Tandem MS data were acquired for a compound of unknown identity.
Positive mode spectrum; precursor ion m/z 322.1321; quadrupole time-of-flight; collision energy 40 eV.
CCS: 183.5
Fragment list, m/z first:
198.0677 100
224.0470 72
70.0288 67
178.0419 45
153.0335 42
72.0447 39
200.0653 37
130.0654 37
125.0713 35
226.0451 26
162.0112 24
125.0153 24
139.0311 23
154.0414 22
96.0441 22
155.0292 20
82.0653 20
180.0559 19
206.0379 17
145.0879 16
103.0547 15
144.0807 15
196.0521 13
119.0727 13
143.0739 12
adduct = [M+H]+
neutral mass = 321.1244
precursor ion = C16H21ClN3O2+
fragments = 224.0470 C11H11ClNO2+; 198.0677 C10H13ClNO+; 178.0419 C10H9ClN+; 72.0447 C3H6NO+; 70.0288 C3H4NO+
diagnostic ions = 125.0153 = chlorobenzyl
formula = C16H20ClN3O2
rdbe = 8
groups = secondary amine; urea; benzene ring; piperidine; morpholine; pyrrolidine; aryl chloride
smiles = c1(C2CN(C(=O)NC3C4CNCC43)CCO2)ccc(Cl)cc1
name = (2S)-N-[(1R,5S,6R)-3-azabicyclo[3.1.0]hexan-6-yl]-2-(4-chlorophenyl)morpholine-4-carboxamide
